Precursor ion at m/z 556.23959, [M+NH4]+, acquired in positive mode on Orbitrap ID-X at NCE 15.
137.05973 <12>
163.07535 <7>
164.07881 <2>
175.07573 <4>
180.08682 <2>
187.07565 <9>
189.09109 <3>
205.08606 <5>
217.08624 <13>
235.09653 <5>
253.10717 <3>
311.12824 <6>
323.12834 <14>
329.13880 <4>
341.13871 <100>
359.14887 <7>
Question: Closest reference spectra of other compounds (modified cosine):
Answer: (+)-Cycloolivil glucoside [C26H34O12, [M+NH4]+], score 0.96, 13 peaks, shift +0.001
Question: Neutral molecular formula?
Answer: C26H34O12
Question: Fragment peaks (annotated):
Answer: 359.14887 C20H23O6+, 341.13871 C20H21O5+, 323.12834 C20H19O4+, 311.12824 C19H19O4+, 217.08624 C13H13O3+, 187.07565 C12H11O2+, 163.07535 C10H11O2+, 137.05973 C8H9O2+
Question: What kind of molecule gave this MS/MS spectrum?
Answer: Lignans, neolignans and related compounds / Lignan glycosides
Question: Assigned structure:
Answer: c1(O)ccc(CC2(O)COC(c3ccc(OC4OC(CO)C(O)C(O)C4O)c(OC)c3)C2CO)cc1OC
Question: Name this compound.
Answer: Olivil 4'-O-beta-D-glucopyranoside
